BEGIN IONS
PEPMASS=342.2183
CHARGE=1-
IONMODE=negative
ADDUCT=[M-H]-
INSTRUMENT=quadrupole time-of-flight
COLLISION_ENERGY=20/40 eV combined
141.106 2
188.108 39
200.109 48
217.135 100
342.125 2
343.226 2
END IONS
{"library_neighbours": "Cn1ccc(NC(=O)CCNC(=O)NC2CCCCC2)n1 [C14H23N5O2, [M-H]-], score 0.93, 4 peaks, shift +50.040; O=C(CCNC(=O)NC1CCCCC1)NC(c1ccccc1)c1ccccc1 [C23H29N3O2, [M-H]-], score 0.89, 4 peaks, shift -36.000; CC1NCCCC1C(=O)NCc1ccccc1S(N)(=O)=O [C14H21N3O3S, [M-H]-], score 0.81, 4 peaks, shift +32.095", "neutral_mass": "343.2260", "formula": "C20H29N3O2", "fragments": "217.135 C13H17N2O-, 200.109 C13H14NO-, 188.108 C12H14NO-", "groups": "amide; urea; benzene ring", "name": "3-[(cyclohexylcarbamoyl)amino]-N-[(1-phenylcyclopropyl)methyl]propanamide", "smiles": "O=C(CCNC(=O)NC1CCCCC1)NCC1(c2ccccc2)CC1"}
